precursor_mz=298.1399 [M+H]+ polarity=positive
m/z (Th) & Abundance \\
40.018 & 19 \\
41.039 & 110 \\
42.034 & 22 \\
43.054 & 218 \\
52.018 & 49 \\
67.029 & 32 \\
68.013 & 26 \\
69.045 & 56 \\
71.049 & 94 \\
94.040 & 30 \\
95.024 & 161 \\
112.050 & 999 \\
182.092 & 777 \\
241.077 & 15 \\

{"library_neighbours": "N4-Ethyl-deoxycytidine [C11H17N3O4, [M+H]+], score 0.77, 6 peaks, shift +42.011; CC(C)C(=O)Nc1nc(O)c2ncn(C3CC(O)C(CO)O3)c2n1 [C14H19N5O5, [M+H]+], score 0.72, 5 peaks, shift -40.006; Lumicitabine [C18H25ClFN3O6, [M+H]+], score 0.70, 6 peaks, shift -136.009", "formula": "C13H19N3O5", "precursor_ion": "C13H20N3O5+", "fragments": "182.092 C8H12N3O2+; 112.050 C4H6N3O+; 95.024 C4H3N2O+; 43.054 C3H7+; 41.039 C3H5+", "groups": "amide; alcohol; pyrimidine", "smiles": "CC(C)C(=O)Nc1ccn(C2CC(O)C(CO)O2)c(=O)n1", "instrument": "Orbitrap ID-X, MSn scans merged into one pseudo-MS2", "collision_energy": "stepped or merged NCE 15/20/40/60"}
